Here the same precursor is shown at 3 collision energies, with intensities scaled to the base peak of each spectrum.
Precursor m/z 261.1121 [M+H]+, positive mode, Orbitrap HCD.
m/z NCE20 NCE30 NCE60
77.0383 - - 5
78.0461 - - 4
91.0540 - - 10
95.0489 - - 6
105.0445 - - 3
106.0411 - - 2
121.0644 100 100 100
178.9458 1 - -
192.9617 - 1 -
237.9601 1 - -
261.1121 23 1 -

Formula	C15H16O4
Name	7,8-Dihydroyangonin
Smiles	COc1ccc(CCc2cc(OC)cc(=O)o2)cc1
